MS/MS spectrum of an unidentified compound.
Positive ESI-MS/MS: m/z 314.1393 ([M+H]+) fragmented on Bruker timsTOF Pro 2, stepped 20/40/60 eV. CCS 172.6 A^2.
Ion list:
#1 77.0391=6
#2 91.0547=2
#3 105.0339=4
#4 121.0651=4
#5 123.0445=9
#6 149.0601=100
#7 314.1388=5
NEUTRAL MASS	313.1314
PRECURSOR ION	C18H20NO4+
FRAGMENTS	149.0601 C9H9O2+, 123.0445 C7H7O2+, 121.0651 C8H9O+, 105.0339 C7H5O+, 77.0391 C6H5+
DIAGNOSTIC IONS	105.0339 = benzoyl; 91.0547 = benzyl/tropylium; 77.0391 = phenyl
FORMULA	C18H19NO4
RDBE	10
GROUPS	carboxylic acid, tertiary amine, benzene ring
SMILES	CN(Cc1ccc2c(c1)OCCO2)Cc1ccccc1C(=O)O
